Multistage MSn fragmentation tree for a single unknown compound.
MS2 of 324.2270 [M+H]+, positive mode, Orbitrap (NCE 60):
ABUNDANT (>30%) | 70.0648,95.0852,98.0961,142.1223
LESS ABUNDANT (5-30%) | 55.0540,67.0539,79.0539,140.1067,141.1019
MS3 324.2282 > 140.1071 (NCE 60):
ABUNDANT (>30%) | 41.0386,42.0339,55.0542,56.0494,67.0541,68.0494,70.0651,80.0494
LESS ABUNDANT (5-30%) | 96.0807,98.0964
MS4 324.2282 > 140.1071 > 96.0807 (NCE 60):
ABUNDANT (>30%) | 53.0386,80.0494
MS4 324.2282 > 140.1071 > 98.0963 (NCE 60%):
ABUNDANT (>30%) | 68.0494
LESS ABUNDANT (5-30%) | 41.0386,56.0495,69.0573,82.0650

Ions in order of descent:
C17H30N3O3+ -(C9H16N2O2)-> C8H14NO+ -(C2H4O)-> C6H10N+
C17H30N3O3+ -(C9H16N2O2)-> C8H14NO+ -(C2H2O)-> C6H12N+
Formula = C17H29N3O3
Smiles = CC(=O)N1CCC(NC(=O)N2CCC(C3CCOC3)C2)C(C)C1
